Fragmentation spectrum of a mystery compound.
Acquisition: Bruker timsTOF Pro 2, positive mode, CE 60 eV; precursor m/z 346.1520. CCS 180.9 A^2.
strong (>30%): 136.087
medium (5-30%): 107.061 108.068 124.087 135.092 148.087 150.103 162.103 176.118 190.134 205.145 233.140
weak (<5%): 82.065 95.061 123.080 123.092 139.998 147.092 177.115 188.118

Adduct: [M+H]+
Precursor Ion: C16H20N5O4+
Fragments: 205.145 C11H17N4+; 190.134 C11H16N3+; 150.103 C8H12N3+; 136.087 C7H10N3+; 108.068 C6H8N2+
Formula: C16H19N5O4
Groups: amide; nitro; piperidine; furan; pyrimidine
Smiles: Cc1cc(N2CCC(NC(=O)c3ccc([N+](=O)[O-])o3)CC2)nc(C)n1
